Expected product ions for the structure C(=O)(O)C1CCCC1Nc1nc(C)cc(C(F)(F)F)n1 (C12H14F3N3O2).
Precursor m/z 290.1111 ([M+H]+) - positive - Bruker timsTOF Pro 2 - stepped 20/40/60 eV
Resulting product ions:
-----
67.055;0.05 C5H7+
95.050;0.60
108.056;0.03 C5H6N3+
131.042;0.03
158.053;0.08 C6H6F2N3+
161.033;0.04 C6H4F3N2+
178.059;0.20 C6H7F3N3+
179.051;0.03
204.039;0.03 C7H5F3N3O+
254.091;0.06 C12H11F3N3+
272.102;1.00 C12H13F3N3O+
290.112;0.09 C12H15F3N3O2+
-----
